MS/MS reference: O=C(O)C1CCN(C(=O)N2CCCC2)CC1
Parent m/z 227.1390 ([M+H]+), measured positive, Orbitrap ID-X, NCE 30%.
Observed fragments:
LARGE (30-100%) | 98.060 [C5H8NO+]
MEDIUM (5-30%) | 55.054 [C4H7+], 84.081 [C5H10N+], 112.076 [C6H10NO+], 128.071 [C6H10NO2+], 156.065 [C7H10NO3+]
SMALL (0-5%) | 72.081 [C4H10N+], 110.060 [C6H8NO+], 227.139 [C11H19N2O3+]
